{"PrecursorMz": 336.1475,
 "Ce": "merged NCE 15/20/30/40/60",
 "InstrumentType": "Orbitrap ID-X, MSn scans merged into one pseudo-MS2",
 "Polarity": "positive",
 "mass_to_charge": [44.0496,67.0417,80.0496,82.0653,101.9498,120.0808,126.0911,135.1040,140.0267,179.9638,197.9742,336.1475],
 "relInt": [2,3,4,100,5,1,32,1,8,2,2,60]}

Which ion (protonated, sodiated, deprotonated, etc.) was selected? [M+H]+. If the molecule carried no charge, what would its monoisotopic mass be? 335.1401. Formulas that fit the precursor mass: C17H22ClN3O2 (+0.5 ppm), C10H22ClN9S (-1.5 ppm), C12H22ClF4N3O (+4.4 ppm), C11H22F4N3O2P (+4.9 ppm), C16H27Cl2NO2 (-5.0 ppm); 24 CHNOPSFCl formulas within 5 ppm. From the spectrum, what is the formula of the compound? C17H22ClN3O2. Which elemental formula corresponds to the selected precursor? C17H23ClN3O2+. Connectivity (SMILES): O=C(CCC1CCNC1)NC1CCN(c2cccc(Cl)c2)C1=O.
